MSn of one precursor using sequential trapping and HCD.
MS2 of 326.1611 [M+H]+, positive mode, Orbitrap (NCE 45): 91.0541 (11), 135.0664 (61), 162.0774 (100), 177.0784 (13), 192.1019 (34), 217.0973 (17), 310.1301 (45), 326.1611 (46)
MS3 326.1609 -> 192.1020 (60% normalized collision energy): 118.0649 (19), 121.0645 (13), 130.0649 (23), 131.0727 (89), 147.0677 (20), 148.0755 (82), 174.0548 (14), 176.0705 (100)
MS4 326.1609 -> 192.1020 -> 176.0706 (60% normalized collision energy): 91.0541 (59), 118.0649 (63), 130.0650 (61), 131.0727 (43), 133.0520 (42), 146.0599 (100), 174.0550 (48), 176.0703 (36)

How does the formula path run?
C17H20N5O2+ -(C6H6N4)-> C11H14NO2+ -(CH4)-> C10H10NO2+
What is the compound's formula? C17H19N5O2. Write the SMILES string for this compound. COc1cc2c(cc1OC)CN(c1ccc3nnc(C)n3n1)CC2.
